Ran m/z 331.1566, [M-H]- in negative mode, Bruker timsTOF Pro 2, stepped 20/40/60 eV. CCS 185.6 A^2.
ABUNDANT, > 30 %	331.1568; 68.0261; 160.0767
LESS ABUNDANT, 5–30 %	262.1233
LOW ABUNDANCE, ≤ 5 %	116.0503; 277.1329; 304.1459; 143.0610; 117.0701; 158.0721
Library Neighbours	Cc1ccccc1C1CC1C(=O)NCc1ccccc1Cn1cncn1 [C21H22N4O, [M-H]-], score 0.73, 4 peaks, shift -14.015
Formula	C20H20N4O
Fragments	262.1233 C18H16NO-, 160.0767 C10H10NO-, 116.0503 C8H6N-, 68.0261 C2H2N3-
Groups	amide; benzene ring
Smiles	C1(C(=O)NCc2ccccc2Cn2cncn2)CC1c1ccccc1
